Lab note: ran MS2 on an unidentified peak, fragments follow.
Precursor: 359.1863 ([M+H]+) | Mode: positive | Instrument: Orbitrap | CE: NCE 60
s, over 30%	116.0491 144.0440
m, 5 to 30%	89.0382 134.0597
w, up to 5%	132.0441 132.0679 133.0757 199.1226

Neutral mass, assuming [M+H]+: 359.1863 - 1.0073 = 358.1790 Da.
A 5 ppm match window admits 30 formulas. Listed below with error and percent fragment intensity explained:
C12H20F2N10O +0.2 ppm, 100%
C14H26N6O3S +0.9 ppm, 99%
C22H22N4O -0.9 ppm, 100%
C19H23FN4O2 -4.1 ppm, 100%
Rather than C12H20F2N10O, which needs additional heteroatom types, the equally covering C22H22N4O is selected (-0.9 ppm, RDBE 14).
Annotated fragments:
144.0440 C9H6NO+, loss of C13H17N3
134.0597 C8H8NO+, loss of C14H15N3
132.0679 C8H8N2+, loss of C14H15N2O
132.0441 C8H6NO+, loss of C14H17N3
116.0491 C8H6N+, loss of C14H17N3O
89.0382 C7H5+, loss of C15H18N4O
Assigned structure Cc1cc(C#N)ccc1C(=O)N1CCC(Cc2nc3ccccc3[nH]2)CC1; molecular formula C22H22N4O.
